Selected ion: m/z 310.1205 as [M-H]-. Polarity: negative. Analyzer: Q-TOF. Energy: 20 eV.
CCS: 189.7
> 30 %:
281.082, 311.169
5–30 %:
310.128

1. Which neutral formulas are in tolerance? C17H17N3O3 (+2.5 ppm), C15H14FN7 (-5.4 ppm), C10H14FN9O2 (+7.5 ppm), C12H15F2N7O (-9.1 ppm); 36 CHNOPSFCl formulas within 10 ppm
2. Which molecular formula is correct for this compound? C17H17N3O3
3. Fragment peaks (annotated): 281.082 C15H11N3O3-
4. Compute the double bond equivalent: 11
5. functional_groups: amide, alcohol, benzene ring, pyridine, imidazole
6. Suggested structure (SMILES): CCOc1ccc(NC(=O)c2ccn3ccnc3c2)cc1CO
